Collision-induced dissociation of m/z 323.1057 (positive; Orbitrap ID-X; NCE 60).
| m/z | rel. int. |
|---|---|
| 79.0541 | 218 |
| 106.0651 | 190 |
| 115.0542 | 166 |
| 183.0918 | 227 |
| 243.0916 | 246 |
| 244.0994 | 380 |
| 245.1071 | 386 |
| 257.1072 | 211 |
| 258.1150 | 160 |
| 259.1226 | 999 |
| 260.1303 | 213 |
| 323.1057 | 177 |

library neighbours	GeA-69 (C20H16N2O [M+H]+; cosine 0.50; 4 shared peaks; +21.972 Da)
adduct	[M+H]+
neutral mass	322.0985
formula	C18H15ClN4
fragments	244.0994 C17H12N2+, 243.0916 C17H11N2+, 79.0541 C6H7+
smiles	Cc1cc2c(cc1Cl)Nc1cc(-c3ccccc3)nnc1N2C
